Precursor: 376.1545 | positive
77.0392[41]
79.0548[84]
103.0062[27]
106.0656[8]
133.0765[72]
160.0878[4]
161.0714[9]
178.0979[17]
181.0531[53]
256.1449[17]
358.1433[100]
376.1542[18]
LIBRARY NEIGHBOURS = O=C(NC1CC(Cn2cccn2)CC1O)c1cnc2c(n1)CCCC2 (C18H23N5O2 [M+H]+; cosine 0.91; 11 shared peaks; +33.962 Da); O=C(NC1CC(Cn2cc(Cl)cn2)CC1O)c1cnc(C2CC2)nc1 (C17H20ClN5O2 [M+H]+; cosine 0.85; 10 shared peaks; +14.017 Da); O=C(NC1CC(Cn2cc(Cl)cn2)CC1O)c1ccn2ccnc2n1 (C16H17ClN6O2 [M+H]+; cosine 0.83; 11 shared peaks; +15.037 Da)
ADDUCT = [M+H]+
CANDIDATE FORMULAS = C18H22ClN5O2 (+2.7 ppm), C13H27F2N3O3S2 (+2.8 ppm), C13H20ClF2N9 (-6.9 ppm), C12H21N7O7 (-8.1 ppm); 90 CHNOPSFCl formulas within 10 ppm
FORMULA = C18H22ClN5O2
NEUTRAL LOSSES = H2O (water) to 358.1433
SMILES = c1c(Cl)cnn1CC1CC(O)C(NC(=O)c2cnc3c(n2)CCCC3)C1
INSTRUMENT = Bruker timsTOF Pro 2
COLLISION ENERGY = stepped 20/40/60 eV
CCS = 195.4
